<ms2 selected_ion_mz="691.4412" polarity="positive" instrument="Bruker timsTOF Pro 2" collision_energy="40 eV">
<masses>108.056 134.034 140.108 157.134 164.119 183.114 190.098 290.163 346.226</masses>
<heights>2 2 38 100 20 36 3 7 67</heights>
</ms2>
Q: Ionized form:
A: [2M+H]+
Q: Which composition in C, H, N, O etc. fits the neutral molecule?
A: C18H27N5O2
Q: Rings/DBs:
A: 8
Q: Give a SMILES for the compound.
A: C1CCC(=O)N(CCNC(=O)Nc2cc(C#N)cn2C(C)(C)C)CC1
